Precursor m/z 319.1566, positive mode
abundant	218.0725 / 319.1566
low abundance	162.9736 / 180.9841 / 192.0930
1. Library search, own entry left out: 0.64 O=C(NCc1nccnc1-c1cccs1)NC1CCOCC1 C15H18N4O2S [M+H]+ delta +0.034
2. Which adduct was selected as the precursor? [M+H]+
3. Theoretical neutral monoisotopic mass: 318.1492
4. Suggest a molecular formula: C16H19FN4O2
5. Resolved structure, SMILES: CC1(NC(=O)NCc2ccc(-n3ccnc3)c(F)c2)CCOC1
6. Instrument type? Orbitrap ID-X
7. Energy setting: NCE 20%
